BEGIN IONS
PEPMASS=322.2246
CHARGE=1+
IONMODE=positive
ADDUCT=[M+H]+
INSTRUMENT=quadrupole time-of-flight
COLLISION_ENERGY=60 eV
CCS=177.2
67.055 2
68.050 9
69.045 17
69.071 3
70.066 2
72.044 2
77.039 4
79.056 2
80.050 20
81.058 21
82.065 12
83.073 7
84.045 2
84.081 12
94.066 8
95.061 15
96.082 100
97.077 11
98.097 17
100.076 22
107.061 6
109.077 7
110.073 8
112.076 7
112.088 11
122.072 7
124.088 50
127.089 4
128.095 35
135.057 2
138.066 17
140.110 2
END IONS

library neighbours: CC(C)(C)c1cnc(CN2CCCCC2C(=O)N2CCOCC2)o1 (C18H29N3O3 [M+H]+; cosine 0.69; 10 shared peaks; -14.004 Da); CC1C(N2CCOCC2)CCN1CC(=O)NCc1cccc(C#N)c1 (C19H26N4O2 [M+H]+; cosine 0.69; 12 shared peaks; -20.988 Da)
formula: C16H27N5O2
fragments: 124.088 C6H10N3+, 100.076 C5H10NO+, 96.082 C6H10N+, 81.058 C5H7N+, 80.050 C5H6N+
diagnostic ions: 100.076 = methylene-morpholinium
smiles: Cc1n[nH]c(C)c1NC(=O)CN1CC(C)C(N2CCOCC2)C1
name: N-(3,5-dimethyl-1H-pyrazol-4-yl)-2-[3-methyl-4-(morpholin-4-yl)pyrrolidin-1-yl]acetamide
